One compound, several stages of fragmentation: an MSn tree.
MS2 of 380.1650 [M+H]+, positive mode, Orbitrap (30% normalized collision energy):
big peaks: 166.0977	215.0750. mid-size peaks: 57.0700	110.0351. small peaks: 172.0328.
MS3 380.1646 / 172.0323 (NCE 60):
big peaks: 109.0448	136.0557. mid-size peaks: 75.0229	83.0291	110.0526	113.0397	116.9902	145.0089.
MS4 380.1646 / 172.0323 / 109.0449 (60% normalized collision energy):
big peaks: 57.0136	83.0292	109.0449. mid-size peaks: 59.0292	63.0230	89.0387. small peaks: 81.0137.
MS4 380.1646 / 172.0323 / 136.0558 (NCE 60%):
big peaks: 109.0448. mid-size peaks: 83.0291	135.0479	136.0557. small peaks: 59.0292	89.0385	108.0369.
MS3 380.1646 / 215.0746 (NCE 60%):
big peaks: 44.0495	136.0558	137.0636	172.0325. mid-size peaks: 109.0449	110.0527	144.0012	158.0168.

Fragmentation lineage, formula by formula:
C18H24ClFN5O+, minus C10H16N4O gives C8H8ClFN+, minus ClH gives C8H7FN+
C18H24ClFN5O+, minus C8H11N3O gives C10H13ClFN2+
- Empirical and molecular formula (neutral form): C18H23ClFN5O
- Compound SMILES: CC(C)Cn1cc(NC(=O)N2CCN(c3ccc(F)cc3Cl)CC2)cn1
